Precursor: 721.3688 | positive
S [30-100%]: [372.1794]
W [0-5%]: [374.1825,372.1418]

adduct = [2M+Na]+
neutral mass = 349.1903
formula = C20H23N5O
fragments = 372.1794 C20H23N5NaO+
instrument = Bruker timsTOF Pro 2
collision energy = 40 eV
ccs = 265.3
